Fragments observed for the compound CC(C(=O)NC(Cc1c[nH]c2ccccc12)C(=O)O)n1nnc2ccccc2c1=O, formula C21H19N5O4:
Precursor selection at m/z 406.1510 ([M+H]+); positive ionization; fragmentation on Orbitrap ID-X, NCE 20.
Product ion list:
(44.0495, 0.21) C2H6N+; (120.0445, 0.21); (121.0285, 0.15); (130.0653, 0.33) C9H8N+; (146.0602, 0.89); (158.0966, 0.14); (159.0918, 0.38) C10H11N2+; (164.0708, 0.21); (170.0967, 0.14); (185.1075, 0.15) C12H13N2+; (187.1232, 0.67) C12H15N2+; (188.0708, 0.84) C11H10NO2+; (191.0817, 0.41); (214.0866, 0.26); (231.1131, 0.38) C13H15N2O2+; (234.0915, 0.33); (248.0707, 0.17); (261.1023, 0.41); (290.0815, 1.00); (307.1082, 0.17)
